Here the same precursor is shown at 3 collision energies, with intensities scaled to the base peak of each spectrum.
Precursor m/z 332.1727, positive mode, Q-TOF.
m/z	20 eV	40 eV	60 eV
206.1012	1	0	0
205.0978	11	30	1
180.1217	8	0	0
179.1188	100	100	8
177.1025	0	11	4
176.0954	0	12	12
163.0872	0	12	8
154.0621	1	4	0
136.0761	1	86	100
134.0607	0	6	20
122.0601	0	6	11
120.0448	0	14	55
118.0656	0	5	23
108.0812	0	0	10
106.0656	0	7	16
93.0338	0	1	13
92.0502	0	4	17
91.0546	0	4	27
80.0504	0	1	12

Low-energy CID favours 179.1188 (C10H15N2O+), whereas high-energy CID favours 136.0761 (C8H10NO+).
1. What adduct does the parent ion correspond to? [M+H]+
2. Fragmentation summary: 205.0978 C11H13N2O2+, 179.1188 C10H15N2O+, 177.1025 C10H13N2O+, 163.0872 C9H11N2O+, 136.0761 C8H10NO+, 134.0607 C8H8NO+, 122.0601 C7H8NO+, 120.0448 C7H6NO+
3. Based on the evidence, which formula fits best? C16H21N5O3
4. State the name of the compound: 4-(2-hydroxyphenyl)-N-[2-(3-methyl-1,2,4-oxadiazol-5-yl)ethyl]piperazine-1-carboxamide
5. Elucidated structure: C1CN(c2ccccc2O)CCN1C(=O)NCCc1nc(C)no1
